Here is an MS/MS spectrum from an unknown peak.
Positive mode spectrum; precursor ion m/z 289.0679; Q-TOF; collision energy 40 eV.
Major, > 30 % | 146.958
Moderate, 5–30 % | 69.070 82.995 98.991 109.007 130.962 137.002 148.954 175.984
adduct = [M+H]+
neutral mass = 288.0602
fragments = 175.984 C5H6NO2S2+, 146.958 C4H3O2S2+, 130.962 C4H3OS2+, 82.995 C4H3S+, 69.070 C5H9+
formula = C11H16N2O3S2
rdbe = 5
groups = amide; sulfonamide; thiophene
name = N-cyclopentyl-2-(thiophene-2-sulfonamido)acetamide
smiles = O=C(CNS(=O)(=O)c1cccs1)NC1CCCC1
